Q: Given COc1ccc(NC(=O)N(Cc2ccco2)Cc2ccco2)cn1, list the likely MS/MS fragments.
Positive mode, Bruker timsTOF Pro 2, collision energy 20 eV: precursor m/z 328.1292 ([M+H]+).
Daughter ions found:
INTENSE [30-100%]: [151.0506 [C7H7N2O2+], 328.1301 [C17H18N3O4+]]
MODERATE [5-30%]: [81.0340 [C5H5O+], 178.0868 [C10H12NO2+]]
FAINT [0-5%]: [149.0599]
